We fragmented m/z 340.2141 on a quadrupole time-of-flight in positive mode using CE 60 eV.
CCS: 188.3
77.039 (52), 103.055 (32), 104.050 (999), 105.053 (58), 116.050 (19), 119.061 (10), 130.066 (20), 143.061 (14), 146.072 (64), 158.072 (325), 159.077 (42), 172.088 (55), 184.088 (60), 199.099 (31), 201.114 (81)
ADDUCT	[M+H]+
NEUTRAL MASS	339.2059
FORMULA	C19H25N5O
PRECURSOR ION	C19H26N5O+
FRAGMENTS	201.114 C11H13N4+; 184.088 C11H10N3+; 158.072 C9H8N3+; 146.072 C8H8N3+; 104.050 C7H6N+
DIAGNOSTIC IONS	77.039 = phenyl
SMILES	CC1(CNC(=O)N2CCn3c(nnc3-c3ccccc3)C2)CCCC1
